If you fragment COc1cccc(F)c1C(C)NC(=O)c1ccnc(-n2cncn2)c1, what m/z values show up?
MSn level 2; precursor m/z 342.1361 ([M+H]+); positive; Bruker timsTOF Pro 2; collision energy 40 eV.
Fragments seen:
# low abundance (up to 5%)
146.0596 154.0704 189.0785
# less abundant (5 to 30%)
121.0405 146.0355 315.1265
# abundant (over 30%)
153.0718 163.0621
